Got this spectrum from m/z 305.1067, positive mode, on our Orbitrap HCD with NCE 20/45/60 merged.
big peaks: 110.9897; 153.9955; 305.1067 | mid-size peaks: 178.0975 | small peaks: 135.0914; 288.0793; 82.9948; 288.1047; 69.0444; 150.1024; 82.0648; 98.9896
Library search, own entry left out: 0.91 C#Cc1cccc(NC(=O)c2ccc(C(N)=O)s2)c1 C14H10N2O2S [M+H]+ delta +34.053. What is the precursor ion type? [M+H]+. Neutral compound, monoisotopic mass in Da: 304.0994. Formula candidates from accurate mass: C14H16N4O2S (+0.1 ppm), C9H20O11 (-3.7 ppm), C9H16F4N4OS (+4.4 ppm), C9H11F3N8O (-4.5 ppm); 26 CHNOPSFCl formulas within 5 ppm. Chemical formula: C14H16N4O2S. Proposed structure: NC(=O)c1ccc(C(=O)N2CCC(c3ncc[nH]3)CC2)s1.
